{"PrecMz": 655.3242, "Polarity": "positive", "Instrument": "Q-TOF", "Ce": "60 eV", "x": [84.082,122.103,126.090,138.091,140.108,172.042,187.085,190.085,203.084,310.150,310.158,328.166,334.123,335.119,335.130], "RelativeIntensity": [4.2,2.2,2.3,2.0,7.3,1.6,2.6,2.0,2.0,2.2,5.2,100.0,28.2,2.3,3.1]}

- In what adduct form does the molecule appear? [2M+H]+
- Molecular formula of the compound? C18H21N3O3
- Fragment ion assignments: 328.166 C18H22N3O3+, 140.108 C8H14NO+, 84.082 C5H10N+
- Canonical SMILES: O=C(NCC1CN2CCCC2CO1)c1cc(O)nc2ccccc12
- Title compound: N-({hexahydro-1H-pyrrolo[2,1-c][1,4]oxazin-3-yl}methyl)-2-hydroxyquinoline-4-carboxamide
